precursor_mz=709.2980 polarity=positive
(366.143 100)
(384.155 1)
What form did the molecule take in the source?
[2M+Na]+
Which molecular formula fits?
C18H21N3O4
Instrument:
Bruker timsTOF Pro 2
Energy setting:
40 eV
Collision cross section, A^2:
264.6
